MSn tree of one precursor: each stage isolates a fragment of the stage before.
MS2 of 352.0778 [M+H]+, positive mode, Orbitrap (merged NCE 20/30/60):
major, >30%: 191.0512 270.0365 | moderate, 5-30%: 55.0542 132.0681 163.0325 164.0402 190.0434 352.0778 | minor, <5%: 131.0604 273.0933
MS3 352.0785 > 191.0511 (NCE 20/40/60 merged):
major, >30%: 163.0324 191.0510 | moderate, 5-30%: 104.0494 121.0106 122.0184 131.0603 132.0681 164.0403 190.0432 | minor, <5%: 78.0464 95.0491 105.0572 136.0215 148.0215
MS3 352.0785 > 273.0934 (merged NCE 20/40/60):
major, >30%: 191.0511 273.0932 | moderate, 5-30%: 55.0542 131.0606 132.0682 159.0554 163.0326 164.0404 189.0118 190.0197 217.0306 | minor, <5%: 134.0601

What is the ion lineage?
C15H18N3O3S2+ -(C6H9O3S)-> C9H9N3S+
C15H18N3O3S2+ -(CH3O2S)-> C14H15N3OS+
FORMULA: C15H17N3O3S2
SMILES: C=CCCC(=O)Nc1nc(-c2ccc(NS(C)(=O)=O)cc2)cs1
